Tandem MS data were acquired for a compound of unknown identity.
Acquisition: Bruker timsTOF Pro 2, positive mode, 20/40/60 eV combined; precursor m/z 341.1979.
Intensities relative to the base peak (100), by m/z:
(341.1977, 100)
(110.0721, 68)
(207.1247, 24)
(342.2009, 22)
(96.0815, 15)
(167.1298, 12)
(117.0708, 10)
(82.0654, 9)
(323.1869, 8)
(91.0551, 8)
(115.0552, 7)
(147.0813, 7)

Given [M+H]+, one obtains M = 341.1979 - 1.0073 = 340.1906 Da.
Accurate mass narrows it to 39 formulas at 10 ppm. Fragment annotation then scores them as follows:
C16H25FN4O3 -1.3 ppm, 88%
C19H24N4O2 +2.1 ppm, 88%
C17H29N2O3P -2.8 ppm, 88%
Result: C19H24N4O2 (+2.1 ppm, RDBE 10). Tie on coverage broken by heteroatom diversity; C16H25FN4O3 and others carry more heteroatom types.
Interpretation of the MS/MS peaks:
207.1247 C10H15N4O+, loss of C9H10O
167.1298 C8H15N4+, loss of C11H10O2
117.0708 C9H9+, loss of C10H16N4O2
110.0721 C5H8N3+, loss of C14H17NO2
96.0815 C6H10N+, loss of C13H15N3O2
Substructure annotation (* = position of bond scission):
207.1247 *CC(=O)N1CCC(c2nncn2C)CC1
167.1298 *N1CCC(c2nncn2C)CC1
117.0708 *c1ccc2c(c1)CCC2
It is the C19H24N4O2 compound drawn as Cn1cnnc1C1CCN(C(=O)COc2ccc3c(c2)CCC3)CC1.
